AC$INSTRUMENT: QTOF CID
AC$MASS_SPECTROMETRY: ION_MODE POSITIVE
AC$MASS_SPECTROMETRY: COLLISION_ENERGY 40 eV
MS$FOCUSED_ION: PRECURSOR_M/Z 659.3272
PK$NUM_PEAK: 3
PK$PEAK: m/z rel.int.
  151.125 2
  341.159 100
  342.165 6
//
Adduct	[2M+Na]+
Formula	C16H22N4O3
Rdbe	8
Name	(3aR,7aS)-5-(2-ethoxy-4-methylpyridine-3-carbonyl)-1-methyl-octahydro-1H-imidazo[4,5-c]pyridin-2-one
Smiles	c1(OCC)nccc(C)c1C(=O)N1CCC2C(C1)NC(=O)N2C
